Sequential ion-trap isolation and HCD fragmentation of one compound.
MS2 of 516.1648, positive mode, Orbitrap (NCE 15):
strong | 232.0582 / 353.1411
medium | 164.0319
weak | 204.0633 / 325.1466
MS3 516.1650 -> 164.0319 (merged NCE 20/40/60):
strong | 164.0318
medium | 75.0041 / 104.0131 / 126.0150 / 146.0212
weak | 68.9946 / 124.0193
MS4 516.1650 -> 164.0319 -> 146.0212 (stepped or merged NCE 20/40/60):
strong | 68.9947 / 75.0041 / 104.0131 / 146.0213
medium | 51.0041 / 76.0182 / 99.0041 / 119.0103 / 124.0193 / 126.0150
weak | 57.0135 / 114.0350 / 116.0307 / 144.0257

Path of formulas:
C27H26ClF3N3O2+ -(C21H21ClN2O)-> C6H5F3NO+ -(H2O)-> C6H3F3N+
- Ionized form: [M+H]+
- Molecular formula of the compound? C27H25ClF3N3O2
- Classification: Phenylpropanoids and polyketides / Stilbenes
- Structure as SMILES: CC(NC(=O)C(C)(C)Oc1ccc(C(F)(F)F)cn1)C(Cc1ccc(Cl)cc1)c1cccc(C#N)c1
